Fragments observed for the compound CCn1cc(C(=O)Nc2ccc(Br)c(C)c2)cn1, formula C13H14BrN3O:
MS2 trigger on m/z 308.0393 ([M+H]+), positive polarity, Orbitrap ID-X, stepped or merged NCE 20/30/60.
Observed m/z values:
Major, over 30%:
123.055 [C6H7N2O+] 95.024 [C4H3N2O+] 308.039 [C13H15BrN3O+]
Moderate, 5 to 30%:
97.076 [C5H9N2+]
Minor, up to 5%:
172.923 69.044 [C3H5N2+]
